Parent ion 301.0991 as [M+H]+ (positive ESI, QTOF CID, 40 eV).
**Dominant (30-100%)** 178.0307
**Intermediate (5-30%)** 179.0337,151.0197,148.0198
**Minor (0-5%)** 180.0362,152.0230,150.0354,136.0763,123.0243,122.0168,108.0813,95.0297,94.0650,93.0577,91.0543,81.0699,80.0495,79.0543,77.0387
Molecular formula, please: C16H13FN2O3
Functional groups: imide; benzene ring; aryl fluoride
Tentative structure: O=C1c2ccc(F)cc2C(=O)N1Cc1noc2c1CCCC2
